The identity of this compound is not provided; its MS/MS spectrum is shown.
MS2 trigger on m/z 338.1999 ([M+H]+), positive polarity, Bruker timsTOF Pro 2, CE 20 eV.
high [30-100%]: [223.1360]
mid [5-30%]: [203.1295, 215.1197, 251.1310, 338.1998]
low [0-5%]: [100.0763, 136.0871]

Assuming [M+H]+, what neutral mass results? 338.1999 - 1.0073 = 337.1926 Da.
Formula: C16H24FN5O2, +3.6 ppm, RDBE 7 (one of 23 candidates at 10 ppm).
Product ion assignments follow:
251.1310 C12H16FN4O+, loss of morpholine (C4H9NO)
223.1360 C11H16FN4+, loss of C5H9NO2
215.1197 C10H16FN2O2+, loss of C6H9N3
203.1295 C11H15N4+, loss of C5H10FNO2
100.0763 C5H10NO+, loss of C11H15FN4O; methylene-morpholinium
Rough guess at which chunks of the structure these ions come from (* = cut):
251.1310 *C(=O)C1CC(F)CN1Cc1nnc(C)n1C1CC1
223.1360 *C1CC(F)CN1Cc1nnc(C)n1C1CC1
215.1197 *CN1CC(F)CC1C(=O)N1CCOCC1
203.1295 *C1CC(*)N(Cc2nnc(C)n2C2CC2)C1
Structure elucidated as Cc1nnc(CN2CC(F)CC2C(=O)N2CCOCC2)n1C1CC1; its formula is C16H24FN5O2.
A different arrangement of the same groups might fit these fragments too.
